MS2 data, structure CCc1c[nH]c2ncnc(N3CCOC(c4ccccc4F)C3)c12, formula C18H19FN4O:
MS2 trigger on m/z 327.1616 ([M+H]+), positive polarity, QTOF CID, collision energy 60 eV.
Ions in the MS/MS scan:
Ion m/z	int
146.072	1.00
133.064	0.80
120.056	0.64
173.083	0.63
160.077	0.55
174.090	0.48
CCS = 177.8
